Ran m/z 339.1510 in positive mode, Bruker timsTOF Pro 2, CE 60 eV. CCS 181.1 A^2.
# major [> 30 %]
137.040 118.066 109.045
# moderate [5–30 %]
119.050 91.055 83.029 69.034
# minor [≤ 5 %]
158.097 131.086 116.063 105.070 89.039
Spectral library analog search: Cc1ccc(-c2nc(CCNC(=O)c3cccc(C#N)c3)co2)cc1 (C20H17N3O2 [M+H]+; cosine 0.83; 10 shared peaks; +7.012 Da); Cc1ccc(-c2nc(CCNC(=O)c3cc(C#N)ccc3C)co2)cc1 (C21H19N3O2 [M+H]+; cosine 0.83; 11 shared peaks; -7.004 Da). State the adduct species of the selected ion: [M+H]+. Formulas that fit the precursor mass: C13H24F5O2P (+0.9 ppm), C20H19FN2O2 (+2.0 ppm), C15H22N4O3S (+7.3 ppm), C13H24FN2O5P (+9.0 ppm), C16H15FN8 (+9.9 ppm); 53 CHNOPSFCl formulas within 10 ppm. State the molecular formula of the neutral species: C20H19FN2O2. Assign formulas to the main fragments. 158.097 C11H12N+, 137.040 C8H6FO+, 109.045 C7H6F+, 91.055 C7H7+, 89.039 C7H5+. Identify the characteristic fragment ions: 109.045 = fluorobenzyl. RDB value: 12. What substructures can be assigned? amide, benzene ring, aryl fluoride. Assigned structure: Cc1ccc(-c2nc(CCNC(=O)c3ccc(C)cc3F)co2)cc1.
